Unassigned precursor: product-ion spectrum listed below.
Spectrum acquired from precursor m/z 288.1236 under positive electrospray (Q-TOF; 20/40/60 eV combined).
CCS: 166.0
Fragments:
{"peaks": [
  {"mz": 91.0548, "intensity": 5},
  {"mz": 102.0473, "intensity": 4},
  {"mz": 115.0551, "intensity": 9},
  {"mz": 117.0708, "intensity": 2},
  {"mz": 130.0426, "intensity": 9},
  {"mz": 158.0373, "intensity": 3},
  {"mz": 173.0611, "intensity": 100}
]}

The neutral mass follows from [M+H]+ as 288.1236 - 1.0073 = 287.1163 Da.
30 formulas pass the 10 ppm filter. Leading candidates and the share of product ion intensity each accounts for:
C16H17NO4 +2.0 ppm, 100%
C10H18N5O3P +5.6 ppm, 98%
C9H14FN7O3 +7.3 ppm, 100%
Rather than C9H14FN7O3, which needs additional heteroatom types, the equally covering C16H17NO4 is selected (+2.0 ppm, RDBE 9).
Fragments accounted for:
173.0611 C11H9O2+, loss of C5H9NO2
130.0426 C9H6O+, loss of C7H12NO3
115.0551 C9H7+, loss of C7H11NO4
102.0473 C8H6+, loss of C8H12NO4
91.0548 C7H7+, loss of C9H11NO4; benzyl/tropylium
Fragmentation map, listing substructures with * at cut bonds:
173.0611 *C(=O)c1coc2ccc(CC)cc12
130.0426 *Cc1ccc2occ(*)c2c1
Match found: C16H17NO4 / CCc1ccc2occ(C(=O)NC3CC(C)OC3=O)c2c1
